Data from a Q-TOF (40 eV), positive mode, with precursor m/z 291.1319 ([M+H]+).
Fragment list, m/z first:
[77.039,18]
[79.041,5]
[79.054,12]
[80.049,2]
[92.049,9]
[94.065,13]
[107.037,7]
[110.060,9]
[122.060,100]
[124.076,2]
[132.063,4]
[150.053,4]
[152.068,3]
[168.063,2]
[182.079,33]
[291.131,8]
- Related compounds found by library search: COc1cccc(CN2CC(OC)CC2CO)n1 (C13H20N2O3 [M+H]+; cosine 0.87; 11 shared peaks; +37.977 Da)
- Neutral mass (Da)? 290.1242
- MolecularFormula: C13H17F3N2O2
- What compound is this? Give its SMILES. COc1cccc(CN2CCC(O)(C(F)(F)F)CC2)n1
